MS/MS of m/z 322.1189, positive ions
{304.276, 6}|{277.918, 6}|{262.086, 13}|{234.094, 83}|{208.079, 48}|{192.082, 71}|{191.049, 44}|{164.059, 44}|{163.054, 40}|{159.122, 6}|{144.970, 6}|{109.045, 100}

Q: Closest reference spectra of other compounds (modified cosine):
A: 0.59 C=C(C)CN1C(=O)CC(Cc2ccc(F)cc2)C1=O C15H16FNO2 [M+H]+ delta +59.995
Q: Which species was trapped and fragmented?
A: [M+H]+
Q: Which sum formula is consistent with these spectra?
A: C15H16FN3O4
Q: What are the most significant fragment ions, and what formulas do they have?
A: 234.094 C13H13FNO2+, 192.082 C11H11FNO+, 109.045 C7H6F+
Q: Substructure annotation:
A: amide, imide, urea, benzene ring, aryl fluoride
Q: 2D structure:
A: NC(=O)NC(=O)CCN1C(=O)CC(Cc2ccc(F)cc2)C1=O
Q: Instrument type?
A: Bruker timsTOF Pro 2
Q: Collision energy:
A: 40 eV
